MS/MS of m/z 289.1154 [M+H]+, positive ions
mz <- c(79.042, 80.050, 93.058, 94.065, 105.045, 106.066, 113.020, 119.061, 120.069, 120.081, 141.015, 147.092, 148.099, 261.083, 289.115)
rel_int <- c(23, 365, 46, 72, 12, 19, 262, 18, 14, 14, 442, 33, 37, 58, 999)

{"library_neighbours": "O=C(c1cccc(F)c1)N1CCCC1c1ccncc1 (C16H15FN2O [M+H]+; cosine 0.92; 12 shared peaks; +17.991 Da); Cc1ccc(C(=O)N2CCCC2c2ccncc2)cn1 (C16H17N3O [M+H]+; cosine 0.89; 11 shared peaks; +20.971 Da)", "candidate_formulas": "C11H12N8O2 (-0.7 ppm), C16H14F2N2O (+2.4 ppm), C16H17FN2S (-5.3 ppm), C10H17ClN6O2 (-7.0 ppm); 34 CHNOPSFCl formulas within 10 ppm", "formula": "C16H14F2N2O", "fragments": "141.015 C7H3F2O+; 113.020 C6H3F2+; 80.050 C5H6N+", "smiles": "O=C(c1cc(F)cc(F)c1)N1CCCC1c1ccncc1", "name": "4-[1-(3,5-difluorobenzoyl)pyrrolidin-2-yl]pyridine", "instrument": "Bruker timsTOF Pro 2", "collision_energy": "20/40/60 eV combined", "ccs": "170.4"}
